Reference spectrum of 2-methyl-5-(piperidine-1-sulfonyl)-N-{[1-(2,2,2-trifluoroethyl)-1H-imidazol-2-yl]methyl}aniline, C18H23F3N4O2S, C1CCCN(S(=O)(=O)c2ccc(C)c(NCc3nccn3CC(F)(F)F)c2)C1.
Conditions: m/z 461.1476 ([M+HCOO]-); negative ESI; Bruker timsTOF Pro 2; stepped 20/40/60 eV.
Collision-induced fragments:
intense [above 30% of base peak]	207.0808; 355.1246; 375.1302 [C18H20FN4O2S-]
moderate [5-30%]	223.0756; 271.0427
faint [below 5%]	206.0727
CCS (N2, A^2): 195.2
